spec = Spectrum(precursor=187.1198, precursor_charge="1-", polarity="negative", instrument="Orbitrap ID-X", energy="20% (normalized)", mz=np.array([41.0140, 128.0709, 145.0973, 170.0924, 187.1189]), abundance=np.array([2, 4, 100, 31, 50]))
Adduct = [M-H]-
Candidate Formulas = C7H16N4O2 (-1.3 ppm)
Formula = C7H16N4O2
Neutral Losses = H3N (ammonia) to 170.0924
Class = Amino acids, peptides, and analogues
Name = L-Homoarginine
Smiles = NC(N)=NCCCCC(N)C(=O)O
